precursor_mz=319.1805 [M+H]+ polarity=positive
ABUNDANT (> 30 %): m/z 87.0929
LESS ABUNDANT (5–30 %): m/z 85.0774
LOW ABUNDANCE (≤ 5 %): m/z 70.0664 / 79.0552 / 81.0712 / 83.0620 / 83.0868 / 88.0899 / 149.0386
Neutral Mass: 318.1726
Formula: C13H26N4O3S
Smiles: CNC(=O)N1CCN(S(=O)(=O)N(C)C2CCCCC2)CC1
Instrument: Bruker timsTOF Pro 2
Collision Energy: 60 eV
Ccs: 171.4
